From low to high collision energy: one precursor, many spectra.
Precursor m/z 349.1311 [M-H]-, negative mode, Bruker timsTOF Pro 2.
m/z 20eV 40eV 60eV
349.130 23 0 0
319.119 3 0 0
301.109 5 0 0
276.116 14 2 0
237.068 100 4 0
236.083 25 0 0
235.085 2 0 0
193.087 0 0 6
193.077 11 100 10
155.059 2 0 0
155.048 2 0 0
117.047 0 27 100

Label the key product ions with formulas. 276.116 C17H14N3O-, 236.083 C14H10N3O-, 193.077 C13H9N2-, 117.047 C7H5N2-
Neutral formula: C19H18N4O3
SMILES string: NC(=O)C1COCCN1C(=O)c1ccc(-n2cnc3ccccc32)cc1
Which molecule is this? 4-[4-(1H-1,3-benzodiazol-1-yl)benzoyl]morpholine-3-carboxamide
